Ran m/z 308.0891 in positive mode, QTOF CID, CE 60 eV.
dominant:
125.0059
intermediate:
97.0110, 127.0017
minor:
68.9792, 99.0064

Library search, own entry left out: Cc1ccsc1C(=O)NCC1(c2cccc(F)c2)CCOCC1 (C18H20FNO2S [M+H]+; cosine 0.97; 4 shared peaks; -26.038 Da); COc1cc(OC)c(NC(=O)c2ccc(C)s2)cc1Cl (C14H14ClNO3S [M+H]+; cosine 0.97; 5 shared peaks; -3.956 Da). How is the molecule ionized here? [M+H]+. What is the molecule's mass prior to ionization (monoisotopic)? 307.0813. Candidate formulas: C8H14ClF4N5O (-1.6 ppm), C14H17N3OS2 (+1.7 ppm), C13H19ClFNO2S (+3.0 ppm), C13H22ClNOS2 (-4.3 ppm), C16H18ClNOS (+6.7 ppm); 57 CHNOPSFCl formulas within 10 ppm. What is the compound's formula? C14H17N3OS2. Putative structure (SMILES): Cc1csc(N2CCN(C(=O)c3sccc3C)CC2)n1.
